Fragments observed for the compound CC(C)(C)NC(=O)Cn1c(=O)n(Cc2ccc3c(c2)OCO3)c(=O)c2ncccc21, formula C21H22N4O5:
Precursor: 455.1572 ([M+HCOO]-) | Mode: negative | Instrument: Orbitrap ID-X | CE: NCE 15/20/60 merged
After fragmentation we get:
41.998 : 3 | 44.998 : 98 | 119.024 : 3 | 133.040 : 10 | 162.030 : 9 | 202.025 : 5 | 268.072 : 5 | 282.088 : 2 | 296.067 : 79 | 310.082 : 13 | 409.151 : 100 | 455.158 : 5.
